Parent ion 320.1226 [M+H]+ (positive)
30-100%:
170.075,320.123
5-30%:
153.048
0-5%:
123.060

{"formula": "C16H18FN3OS", "precursor_ion": "C16H19FN3OS+", "rdbe": "9", "smiles": "O=C(CCc1ccccc1F)NC1CCN(c2nccs2)C1", "instrument": "Orbitrap ID-X", "collision_energy": "NCE 20"}
